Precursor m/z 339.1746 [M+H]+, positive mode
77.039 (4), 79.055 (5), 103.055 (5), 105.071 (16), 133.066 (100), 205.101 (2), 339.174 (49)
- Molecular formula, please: C17H26N2O3S
- Can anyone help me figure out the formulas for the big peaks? 133.066 C9H9O+; 105.071 C8H9+; 103.055 C8H7+; 79.055 C6H7+; 77.039 C6H5+
- Hallmark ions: 77.039 = phenyl
- Deduced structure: C1CCN(Cc2cccc3c2OCC3)C(CCNS(C)(=O)=O)C1
- MS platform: Bruker timsTOF Pro 2
- Collision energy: 20/40/60 eV combined
- CCS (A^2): 173.4
